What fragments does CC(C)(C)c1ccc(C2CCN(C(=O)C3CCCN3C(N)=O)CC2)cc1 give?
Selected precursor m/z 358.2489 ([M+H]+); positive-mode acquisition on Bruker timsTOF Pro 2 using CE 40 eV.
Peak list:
-----
m/z=218.1912, I=100
m/z=70.0661, I=26
m/z=244.1705, I=23
m/z=113.0716, I=21
m/z=188.1077, I=14
m/z=216.1392, I=11
m/z=162.1285, I=10
m/z=341.2233, I=8
-----
CCS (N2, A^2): 201.3
